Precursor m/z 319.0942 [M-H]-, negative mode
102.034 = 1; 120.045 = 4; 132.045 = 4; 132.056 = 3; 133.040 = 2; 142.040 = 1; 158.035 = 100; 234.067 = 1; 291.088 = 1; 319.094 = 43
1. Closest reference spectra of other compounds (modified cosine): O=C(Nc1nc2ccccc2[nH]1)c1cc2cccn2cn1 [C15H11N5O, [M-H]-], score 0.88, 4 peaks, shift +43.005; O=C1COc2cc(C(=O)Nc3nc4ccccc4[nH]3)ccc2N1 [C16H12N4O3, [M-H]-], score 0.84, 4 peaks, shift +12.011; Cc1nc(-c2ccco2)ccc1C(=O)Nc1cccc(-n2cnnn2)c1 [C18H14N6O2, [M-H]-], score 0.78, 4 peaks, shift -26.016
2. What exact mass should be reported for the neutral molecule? 320.1022
3. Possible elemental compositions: C9H22Cl2N4O4 (-1.0 ppm), C16H12N6O2 (-2.2 ppm), C11H23F2O4PS (-2.5 ppm), C14H21ClO6 (-3.7 ppm), C24H13F (+4.2 ppm); 35 CHNOPSFCl formulas within 5 ppm
4. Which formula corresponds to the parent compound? C16H12N6O2
5. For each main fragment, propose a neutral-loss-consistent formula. 158.035 C8H4N3O-
6. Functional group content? amide, benzene ring, imidazole
7. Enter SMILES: O=C(Cn1nnc2ccccc2c1=O)Nc1nc2ccccc2[nH]1
8. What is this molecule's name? N-(1H-benzimidazol-2-yl)-2-(4-oxo-1,2,3-benzotriazin-3(4H)-yl)acetamide
9. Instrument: Orbitrap ID-X
10. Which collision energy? NCE 20%
